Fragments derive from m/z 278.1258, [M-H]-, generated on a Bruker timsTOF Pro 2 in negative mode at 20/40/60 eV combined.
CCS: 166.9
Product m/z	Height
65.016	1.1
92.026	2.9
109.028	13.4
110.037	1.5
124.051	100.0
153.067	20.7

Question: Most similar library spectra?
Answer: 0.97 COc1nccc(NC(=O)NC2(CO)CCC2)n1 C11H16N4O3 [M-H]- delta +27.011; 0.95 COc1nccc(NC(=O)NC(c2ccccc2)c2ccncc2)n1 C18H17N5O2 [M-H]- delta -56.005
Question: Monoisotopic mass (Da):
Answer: 279.1331
Question: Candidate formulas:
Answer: C12H17N5O3 (-0.2 ppm), C10H14FN9 (-9.1 ppm), C12H22FNO3S (+9.4 ppm); 14 CHNOPSFCl formulas within 10 ppm
Question: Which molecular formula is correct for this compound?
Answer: C12H17N5O3
Question: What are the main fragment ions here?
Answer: 153.067 C7H9N2O2-; 124.051 C5H6N3O-; 109.028 C6H5O2-
Question: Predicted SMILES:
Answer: COc1nccc(NC(=O)NC2CCCCNC2=O)n1
